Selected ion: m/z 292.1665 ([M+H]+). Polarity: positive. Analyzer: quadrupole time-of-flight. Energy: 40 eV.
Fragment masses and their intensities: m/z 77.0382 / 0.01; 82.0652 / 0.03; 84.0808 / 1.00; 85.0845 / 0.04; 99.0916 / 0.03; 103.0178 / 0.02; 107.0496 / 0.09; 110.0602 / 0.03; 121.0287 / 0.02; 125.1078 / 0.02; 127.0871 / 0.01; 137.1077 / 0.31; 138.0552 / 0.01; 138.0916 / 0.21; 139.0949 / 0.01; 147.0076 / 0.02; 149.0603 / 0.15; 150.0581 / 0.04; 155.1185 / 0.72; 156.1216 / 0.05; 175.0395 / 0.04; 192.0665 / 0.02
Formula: C15H21N3O3
Smiles: O=C(CCOc1ccc(C(N)=O)cc1)N1CCCC(N)C1
